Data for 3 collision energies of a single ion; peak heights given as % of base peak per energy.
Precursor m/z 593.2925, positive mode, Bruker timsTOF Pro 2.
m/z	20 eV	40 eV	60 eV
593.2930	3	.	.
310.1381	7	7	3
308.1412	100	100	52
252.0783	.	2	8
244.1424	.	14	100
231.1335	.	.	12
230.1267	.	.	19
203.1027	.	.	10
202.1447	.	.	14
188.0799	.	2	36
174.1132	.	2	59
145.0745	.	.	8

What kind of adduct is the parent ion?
[2M+Na]+
Can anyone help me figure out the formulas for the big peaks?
244.1424 C12H19N3NaO+; 230.1267 C11H17N3NaO+; 188.0799 C8H11N3NaO+
Determine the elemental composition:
C13H23N3O2S
Q: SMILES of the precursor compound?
Cc1cc(C(=O)NC(C)CS(C)=O)nn1C(C)(C)C
